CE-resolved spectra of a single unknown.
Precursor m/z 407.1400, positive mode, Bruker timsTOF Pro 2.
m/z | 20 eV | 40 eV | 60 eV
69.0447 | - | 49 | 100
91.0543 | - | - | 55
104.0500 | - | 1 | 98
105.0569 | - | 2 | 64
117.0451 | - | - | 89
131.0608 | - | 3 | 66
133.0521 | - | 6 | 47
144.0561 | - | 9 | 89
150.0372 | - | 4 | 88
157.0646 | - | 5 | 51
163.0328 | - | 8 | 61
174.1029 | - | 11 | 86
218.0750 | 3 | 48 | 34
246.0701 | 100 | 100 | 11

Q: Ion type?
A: [M+H]+
Q: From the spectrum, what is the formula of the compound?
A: C19H18N8OS
Q: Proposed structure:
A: c1(C)ccc(-n2c(C)nnc2SCC(=O)Nc2ccc(-n3cnnn3)cc2)cc1
